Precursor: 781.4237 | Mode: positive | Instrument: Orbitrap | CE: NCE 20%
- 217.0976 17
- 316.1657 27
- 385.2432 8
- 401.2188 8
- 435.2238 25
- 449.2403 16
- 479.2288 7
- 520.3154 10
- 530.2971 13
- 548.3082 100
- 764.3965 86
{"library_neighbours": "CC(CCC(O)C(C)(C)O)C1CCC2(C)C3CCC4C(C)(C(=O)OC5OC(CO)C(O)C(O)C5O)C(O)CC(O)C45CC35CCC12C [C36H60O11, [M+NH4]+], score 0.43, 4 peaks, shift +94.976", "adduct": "[M+NH4]+", "formula": "C39H53N7O9", "fragments": "764.3965 C39H54N7O9+", "class": "Amino acids, peptides, and analogues", "smiles": "CCC(C)C1NC(=O)C2CCCN2C(=O)C(C(C)C)NC(=O)c2ccccc2NC(=O)C(Cc2ccc(O)cc2)NC(=O)C(C)NC(=O)C(C(C)O)NC1=O"}
